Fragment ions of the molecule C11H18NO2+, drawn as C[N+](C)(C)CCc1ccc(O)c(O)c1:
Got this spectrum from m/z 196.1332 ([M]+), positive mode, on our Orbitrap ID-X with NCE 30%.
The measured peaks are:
|mass/charge|height|assignment|
|---:|---:|---:|
|60.0804|0.21|C3H10N+|
|91.0538|0.08|C7H7+|
|119.0488|0.07|C8H7O+|
|137.0594|1.00|C8H9O2+|
|196.1331|0.13|C11H18NO2+|
